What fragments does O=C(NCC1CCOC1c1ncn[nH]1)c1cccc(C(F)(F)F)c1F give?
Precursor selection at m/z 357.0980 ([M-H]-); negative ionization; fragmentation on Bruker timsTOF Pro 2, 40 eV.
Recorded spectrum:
strong, over 30% at m/z 163.0185.
medium, 5 to 30% at m/z 108.0566 [C5H6N3-],143.0125.
weak, up to 5% at m/z 124.0521 [C5H6N3O-],357.0950 [C15H13F4N4O2-].
